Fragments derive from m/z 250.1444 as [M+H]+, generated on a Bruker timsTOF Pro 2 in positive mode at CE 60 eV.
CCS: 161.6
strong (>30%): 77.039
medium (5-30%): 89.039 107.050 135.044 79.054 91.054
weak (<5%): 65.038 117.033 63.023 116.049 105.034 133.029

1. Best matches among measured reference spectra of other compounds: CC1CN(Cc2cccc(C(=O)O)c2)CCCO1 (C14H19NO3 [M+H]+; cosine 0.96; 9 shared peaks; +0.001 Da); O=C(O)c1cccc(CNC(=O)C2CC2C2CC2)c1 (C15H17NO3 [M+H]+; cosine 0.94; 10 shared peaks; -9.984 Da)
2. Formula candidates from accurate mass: C7H19N7OS (-0.2 ppm), C11H20FNO4 (-2.1 ppm), C14H19NO3 (+2.5 ppm), C9H20ClN5O (+6.0 ppm), C8H20N5O2P (+6.7 ppm); 8 CHNOPSFCl formulas within 10 ppm
3. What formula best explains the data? C14H19NO3
4. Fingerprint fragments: 91.054 = benzyl/tropylium, 77.039 = phenyl
5. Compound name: 3-[(2,3-dimethylbutanamido)methyl]benzoic acid
6. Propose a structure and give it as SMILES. CC(C)C(C)C(=O)NCc1cccc(C(=O)O)c1
